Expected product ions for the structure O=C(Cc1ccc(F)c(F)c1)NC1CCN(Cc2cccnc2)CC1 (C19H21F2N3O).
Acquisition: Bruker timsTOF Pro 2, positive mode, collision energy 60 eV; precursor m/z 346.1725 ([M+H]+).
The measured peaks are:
peak|质荷比|相对强度|归属
1|65.039|58|
2|67.055|30|C5H7+
3|77.039|29|
4|78.035|28|
5|80.050|68|C5H6N+
6|82.066|294|C5H8N+
7|92.050|899|
8|93.058|419|
9|94.066|1000|
10|118.064|22|C8H8N+
11|127.036|155|C7H5F2+
